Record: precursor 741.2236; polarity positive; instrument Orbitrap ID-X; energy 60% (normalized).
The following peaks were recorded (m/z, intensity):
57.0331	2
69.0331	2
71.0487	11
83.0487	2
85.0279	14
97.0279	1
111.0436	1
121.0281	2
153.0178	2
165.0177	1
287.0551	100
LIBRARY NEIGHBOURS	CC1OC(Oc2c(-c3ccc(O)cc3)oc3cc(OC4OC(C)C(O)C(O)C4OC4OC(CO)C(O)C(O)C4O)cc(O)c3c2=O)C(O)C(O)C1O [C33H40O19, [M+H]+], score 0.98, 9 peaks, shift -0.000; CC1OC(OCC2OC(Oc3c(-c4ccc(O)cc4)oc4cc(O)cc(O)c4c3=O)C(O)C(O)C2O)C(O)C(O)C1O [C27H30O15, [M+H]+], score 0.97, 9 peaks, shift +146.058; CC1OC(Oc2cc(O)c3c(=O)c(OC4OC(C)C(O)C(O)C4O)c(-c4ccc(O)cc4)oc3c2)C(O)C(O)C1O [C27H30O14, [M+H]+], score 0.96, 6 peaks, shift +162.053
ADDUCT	[M+H]+
FORMULA	C33H40O19
FRAGMENTS	287.0551 C15H11O6+; 85.0279 C4H5O2+; 71.0487 C4H7O+
NP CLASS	Shikimates and Phenylpropanoids > Flavonoids > Flavonols
SMILES	CC1OC(OCC2OC(Oc3c(-c4ccc(O)cc4)oc4cc(O)cc(O)c4c3=O)C(OC3OC(C)C(O)C(O)C3O)C(O)C2O)C(O)C(O)C1O
NAME	Clitorin
